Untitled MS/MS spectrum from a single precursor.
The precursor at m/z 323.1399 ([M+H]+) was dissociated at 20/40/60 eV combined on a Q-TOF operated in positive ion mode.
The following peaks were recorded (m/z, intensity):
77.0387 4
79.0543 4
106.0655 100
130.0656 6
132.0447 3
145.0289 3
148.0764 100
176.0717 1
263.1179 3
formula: C19H18N2O3
smiles: CC(=O)Nc1ccccc1CN(C)C(=O)c1cc2ccccc2o1
